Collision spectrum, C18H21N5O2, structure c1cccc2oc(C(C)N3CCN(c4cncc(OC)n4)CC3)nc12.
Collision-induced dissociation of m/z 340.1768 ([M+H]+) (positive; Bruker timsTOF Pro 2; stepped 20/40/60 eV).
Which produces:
30-100%: m/z 221.1409 [C11H17N4O+]
5-30%: m/z 192.1012; 178.0976 [C9H12N3O+]; 163.0743; 152.0823 [C7H10N3O+]; 108.0687
0-5%: m/z 177.0778 [C8H9N4O+]; 137.0589
